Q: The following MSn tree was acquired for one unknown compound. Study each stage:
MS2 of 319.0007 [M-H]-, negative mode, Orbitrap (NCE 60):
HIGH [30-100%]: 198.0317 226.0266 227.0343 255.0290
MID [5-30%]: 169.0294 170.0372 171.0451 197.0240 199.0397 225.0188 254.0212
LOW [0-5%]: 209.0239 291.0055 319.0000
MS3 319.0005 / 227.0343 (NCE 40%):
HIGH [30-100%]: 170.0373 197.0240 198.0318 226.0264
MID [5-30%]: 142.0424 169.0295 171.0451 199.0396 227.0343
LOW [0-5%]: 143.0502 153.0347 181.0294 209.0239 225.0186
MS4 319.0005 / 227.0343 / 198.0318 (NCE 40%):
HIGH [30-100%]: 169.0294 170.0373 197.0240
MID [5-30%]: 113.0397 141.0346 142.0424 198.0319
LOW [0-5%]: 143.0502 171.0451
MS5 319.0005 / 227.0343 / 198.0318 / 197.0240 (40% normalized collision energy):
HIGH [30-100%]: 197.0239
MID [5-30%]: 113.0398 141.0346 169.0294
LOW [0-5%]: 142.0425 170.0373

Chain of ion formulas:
C15H8ClO6-, minus C2HClO2 gives C13H7O4-, minus CHO gives C12H6O3-, minus H gives C12H5O3-
- MolecularFormula: C15H9ClO6
- What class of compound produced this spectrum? Anthracenes / Anthraquinones
- Identify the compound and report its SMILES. O=C1c2cc(CO)cc(O)c2C(=O)c2c1cc(O)c(Cl)c2O
